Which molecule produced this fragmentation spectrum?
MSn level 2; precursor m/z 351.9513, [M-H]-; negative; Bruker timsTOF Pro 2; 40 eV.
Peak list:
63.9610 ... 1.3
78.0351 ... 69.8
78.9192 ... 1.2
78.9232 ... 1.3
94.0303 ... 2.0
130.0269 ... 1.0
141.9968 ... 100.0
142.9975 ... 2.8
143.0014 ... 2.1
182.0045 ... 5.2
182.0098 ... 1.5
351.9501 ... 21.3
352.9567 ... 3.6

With [M-H]- as the ion type, we get M = 351.9513 + 1.0073 = 352.9586.
Allowing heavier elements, C11H8BrN5O2S fits at +1.0 ppm (RDBE 10).
Taking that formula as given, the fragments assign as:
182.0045 C6H4N3O2S-, loss of C5H3BrN2
141.9968 C5H4NO2S-, loss of C6H3BrN4
78.0351 C5H4N-, loss of C6H3BrN4O2S
Bond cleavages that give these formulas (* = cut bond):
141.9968 *S(=O)(=O)c1cccnc1
78.0351 *c1cccnc1
The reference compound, n1c(NS(=O)(=O)c2cccnc2)nc2ccc(Br)cn12, has the formula C11H8BrN5O2S.
